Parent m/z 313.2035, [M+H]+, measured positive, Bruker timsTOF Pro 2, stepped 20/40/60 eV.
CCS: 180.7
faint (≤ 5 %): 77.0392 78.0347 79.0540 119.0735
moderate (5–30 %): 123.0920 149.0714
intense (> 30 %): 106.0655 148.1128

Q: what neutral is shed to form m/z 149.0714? C10H16N2. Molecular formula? C18H24N4O. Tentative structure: CCCNc1ccc(CNC(=O)NC(C)c2ccccn2)cc1. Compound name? 3-{[4-(propylamino)phenyl]methyl}-1-[1-(pyridin-2-yl)ethyl]urea.
